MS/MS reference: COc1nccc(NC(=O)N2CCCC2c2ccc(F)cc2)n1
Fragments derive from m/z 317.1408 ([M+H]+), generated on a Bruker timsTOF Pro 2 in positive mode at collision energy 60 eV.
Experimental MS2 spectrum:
(83.029 : 46),(94.040 : 29) = C4H4N3+,(95.025 : 54),(108.056 : 42) = C5H6N3+,(109.045 : 999) = C7H6F+,(121.045 : 29) = C8H6F+,(126.067 : 102),(127.055 : 48),(128.063 : 61),(129.070 : 78) = C10H9+,(133.045 : 51) = C9H6F+,(134.054 : 146) = C9H7F+,(146.054 : 24) = C10H7F+,(147.061 : 66) = C10H8F+,(149.077 : 126) = C10H10F+.
